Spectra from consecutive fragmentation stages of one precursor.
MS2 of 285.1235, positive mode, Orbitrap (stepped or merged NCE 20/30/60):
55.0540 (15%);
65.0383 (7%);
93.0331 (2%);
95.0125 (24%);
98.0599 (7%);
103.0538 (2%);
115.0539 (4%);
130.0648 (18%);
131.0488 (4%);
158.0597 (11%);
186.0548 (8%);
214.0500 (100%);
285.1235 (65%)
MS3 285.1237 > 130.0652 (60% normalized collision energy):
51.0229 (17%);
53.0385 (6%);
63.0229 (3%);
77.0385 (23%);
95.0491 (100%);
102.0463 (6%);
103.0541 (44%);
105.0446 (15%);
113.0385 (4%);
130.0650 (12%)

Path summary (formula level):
C16H17N2O3+ -(C7H9NO3)-> C9H8N+
{"adduct": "[M+H]+", "formula": "C16H16N2O3", "smiles": "O=C(Nc1cccc(C(=O)N2CCCC2)c1)c1ccco1"}
